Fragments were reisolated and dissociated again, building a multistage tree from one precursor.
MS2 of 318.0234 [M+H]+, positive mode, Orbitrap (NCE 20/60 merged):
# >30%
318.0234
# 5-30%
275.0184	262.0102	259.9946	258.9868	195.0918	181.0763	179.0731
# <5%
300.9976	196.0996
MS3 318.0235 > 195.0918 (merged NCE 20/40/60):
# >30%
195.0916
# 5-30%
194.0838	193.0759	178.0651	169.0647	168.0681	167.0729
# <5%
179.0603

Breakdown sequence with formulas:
C14H13BrN3O+ -(CH2BrNO)-> C13H11N2+
Formula: C14H12BrN3O
Smiles: Nc1ncc(Br)cc1-c1ccc2c(c1)CCNC2=O
